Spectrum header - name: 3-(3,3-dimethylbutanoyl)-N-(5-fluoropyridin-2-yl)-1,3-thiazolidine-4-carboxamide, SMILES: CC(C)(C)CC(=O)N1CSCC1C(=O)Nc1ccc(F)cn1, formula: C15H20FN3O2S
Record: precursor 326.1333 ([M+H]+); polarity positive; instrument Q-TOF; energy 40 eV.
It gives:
abundant (above 30% of base peak): [88.0217 [C3H6NS+]]
less abundant (5-30%): [71.0857 [C5H11+] 99.0810 [C6H11O+] 113.0514 [C5H6FN2+] 125.0515 [C6H6FN2+] 165.0463 [C8H6FN2O+]]
low abundance (below 5%): [199.0333 [C8H8FN2OS+]]
Ion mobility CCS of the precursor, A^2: 175.6
